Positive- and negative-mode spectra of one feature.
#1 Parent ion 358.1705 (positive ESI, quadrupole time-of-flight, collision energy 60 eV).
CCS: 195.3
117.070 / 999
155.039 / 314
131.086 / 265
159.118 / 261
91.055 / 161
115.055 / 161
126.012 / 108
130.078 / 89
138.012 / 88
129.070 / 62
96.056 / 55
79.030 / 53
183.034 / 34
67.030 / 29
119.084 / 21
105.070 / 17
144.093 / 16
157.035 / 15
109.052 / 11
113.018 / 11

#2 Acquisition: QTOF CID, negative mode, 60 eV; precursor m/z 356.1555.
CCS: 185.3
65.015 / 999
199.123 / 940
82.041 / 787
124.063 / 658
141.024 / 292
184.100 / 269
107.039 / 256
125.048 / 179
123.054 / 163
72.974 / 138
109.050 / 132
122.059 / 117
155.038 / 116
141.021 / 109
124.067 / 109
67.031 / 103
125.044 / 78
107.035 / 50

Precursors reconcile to 357.1632 from 358.1705 as [M+H]+, 357.1628 from 356.1555 as [M-H]-.
formula: C18H23N5OS
fragments: from the [M-H]- precursor, 155.038 C5H7N4S-, 141.024 C4H5N4S-, 109.050 C4H5N4-, 107.035 C4H3N4-, 72.974 C2HOS-
smiles: CC(NC(=O)CSc1nc(N)cc(N)n1)c1ccc2c(c1)CCCC2
